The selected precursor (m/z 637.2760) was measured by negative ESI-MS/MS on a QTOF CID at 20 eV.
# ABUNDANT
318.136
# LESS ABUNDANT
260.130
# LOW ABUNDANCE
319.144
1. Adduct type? [2M-H]-
2. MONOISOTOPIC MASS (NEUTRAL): 319.1420
3. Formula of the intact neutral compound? C17H21NO5
4. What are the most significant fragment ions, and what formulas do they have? 318.136 C17H20NO5-; 260.130 C15H18NO3-
5. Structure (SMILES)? CCOc1cc(C(=O)NC2CC=CCC2)ccc1OCC(=O)O
6. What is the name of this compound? 2-{4-[(cyclohex-3-en-1-yl)carbamoyl]-2-ethoxyphenoxy}acetic acid
